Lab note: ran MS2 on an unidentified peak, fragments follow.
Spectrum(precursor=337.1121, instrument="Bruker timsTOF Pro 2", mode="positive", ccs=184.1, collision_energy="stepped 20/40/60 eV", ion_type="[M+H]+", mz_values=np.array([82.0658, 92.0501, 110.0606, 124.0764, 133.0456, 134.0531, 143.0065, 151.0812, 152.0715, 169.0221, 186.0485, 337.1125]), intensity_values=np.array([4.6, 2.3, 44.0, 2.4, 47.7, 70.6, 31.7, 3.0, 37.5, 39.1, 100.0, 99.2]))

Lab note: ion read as [M+H]+, so M = 337.1121 - 1.0073 = 336.1048 Da.
10 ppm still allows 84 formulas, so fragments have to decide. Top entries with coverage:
C12H15F3N4O4 +0.8 ppm, 100%
C17H18ClFN2O2 +2.2 ppm, 100%
C15H14F2N4O3 +4.2 ppm, 100%
Candidates C17H18ClFN2O2 and C12H15F3N4O4 explain the spectrum equally; C17H18ClFN2O2 is correct (+2.2 ppm, RDBE 9).
Fragment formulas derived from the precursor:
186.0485 C9H10ClFN+, loss of C8H9NO2
169.0221 C9H7ClF+, loss of C8H12N2O2
152.0715 C8H10NO2+, loss of C9H9ClFN
143.0065 C7H5ClF+, loss of C10H14N2O2
134.0531 C9H7F+, loss of C8H12ClN2O2
133.0456 C9H6F+, loss of C8H13ClN2O2
110.0606 C6H8NO+, loss of C11H11ClFNO
Fragments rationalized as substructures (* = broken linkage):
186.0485 *NC1CC1c1ccc(Cl)c(F)c1
169.0221 *C1CC1c1ccc(Cl)c(F)c1
152.0715 *C(=O)CCc1c(C)noc1C
143.0065 *C(*)c1ccc(Cl)c(F)c1
The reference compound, C1C(NC(=O)CCc2c(C)noc2C)C1c1ccc(Cl)c(F)c1, has the formula C17H18ClFN2O2.
